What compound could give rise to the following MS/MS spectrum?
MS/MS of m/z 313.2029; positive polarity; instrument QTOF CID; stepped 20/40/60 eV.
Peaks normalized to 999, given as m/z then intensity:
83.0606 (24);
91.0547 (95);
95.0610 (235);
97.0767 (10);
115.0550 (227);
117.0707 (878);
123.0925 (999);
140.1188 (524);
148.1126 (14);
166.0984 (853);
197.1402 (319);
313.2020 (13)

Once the [M+H]+ adduct is accounted for, M = 313.2029 - 1.0073 = 312.1956 Da.
At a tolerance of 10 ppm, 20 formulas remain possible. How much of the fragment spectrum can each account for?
C15H25FN4O2 -1.7 ppm, 87%
C18H24N4O +2.0 ppm, 92%
C15H28N4OS -8.8 ppm, 87%
Most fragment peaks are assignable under C18H24N4O, so it is kept (+2.0 ppm, RDBE 9).
Fragment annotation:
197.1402 C9H17N4O+, loss of C9H8
166.0984 C8H12N3O+, loss of C10H13N
140.1188 C7H14N3+, loss of C11H11NO
123.0925 C7H11N2+, loss of C11H14N2O
117.0707 C9H9+, loss of C9H16N4O
115.0550 C9H7+, loss of C9H18N4O
95.0610 C5H7N2+, loss of C13H18N2O
Interpreted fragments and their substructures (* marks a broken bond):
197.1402 *N(C)C(=O)NC(C)Cc1cc(C)[nH]n1
166.0984 *C(=O)NC(C)Cc1cc(C)[nH]n1
140.1188 *NC(C)Cc1cc(C)[nH]n1
123.0925 *C(C)Cc1cc(C)[nH]n1
The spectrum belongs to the C18H24N4O compound Cc1cc(CC(C)NC(=O)N(C)C2CCc3ccccc32)n[nH]1.
